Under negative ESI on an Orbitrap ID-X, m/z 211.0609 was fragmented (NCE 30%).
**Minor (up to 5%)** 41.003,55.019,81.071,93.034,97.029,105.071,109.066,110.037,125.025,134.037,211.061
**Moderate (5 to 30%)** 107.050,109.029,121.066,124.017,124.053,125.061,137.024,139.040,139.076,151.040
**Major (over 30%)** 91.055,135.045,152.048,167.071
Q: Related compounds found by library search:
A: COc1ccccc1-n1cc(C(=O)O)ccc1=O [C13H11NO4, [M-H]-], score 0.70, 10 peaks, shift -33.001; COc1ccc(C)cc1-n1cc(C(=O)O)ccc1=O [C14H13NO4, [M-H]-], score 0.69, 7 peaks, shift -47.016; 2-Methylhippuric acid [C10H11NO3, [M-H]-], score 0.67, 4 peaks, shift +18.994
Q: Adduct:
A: [M-H]-
Q: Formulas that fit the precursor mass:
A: C8H14F2O2S (-0.4 ppm), C10H12O5 (-1.4 ppm), C6H8F4N4 (-1.6 ppm), C5H13ClN4O3 (+2.6 ppm)
Q: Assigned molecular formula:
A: C10H12O5
Q: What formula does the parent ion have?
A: C10H11O5-
Q: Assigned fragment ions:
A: 167.071 C9H11O3-, 152.048 C8H8O3-, 135.045 C8H7O2-, 107.050 C7H7O-, 91.055 C7H7-
Q: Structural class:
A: Pyrans / Pyranones and derivatives
Q: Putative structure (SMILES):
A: COc1cc(C(C)CC(=O)O)oc(=O)c1
